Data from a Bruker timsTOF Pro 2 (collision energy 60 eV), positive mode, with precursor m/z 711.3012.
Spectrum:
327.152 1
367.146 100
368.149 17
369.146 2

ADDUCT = [2M+Na]+
FORMULA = C19H24N2O2S
